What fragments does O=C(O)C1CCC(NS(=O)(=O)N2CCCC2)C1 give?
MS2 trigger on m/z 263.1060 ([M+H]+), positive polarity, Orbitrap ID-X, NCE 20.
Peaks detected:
m/z 165.1388, relInt 1.000
m/z 134.0271, relInt 0.875
m/z 245.0958, relInt 0.680
m/z 151.0537, relInt 0.183
m/z 263.1063, relInt 0.089
m/z 67.0542, relInt 0.038
m/z 112.0757, relInt 0.035
